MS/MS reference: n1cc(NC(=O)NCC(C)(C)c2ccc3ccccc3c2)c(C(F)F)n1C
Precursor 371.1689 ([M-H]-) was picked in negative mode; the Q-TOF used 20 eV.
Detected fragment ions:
124.052 8 C5H6N3O-
146.053 21 C5H6F2N3-
248.079 100
275.094 8
331.158 15 C20H19N4O-
332.161 8
371.170 17 C20H21F2N4O-
CCS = 202.5
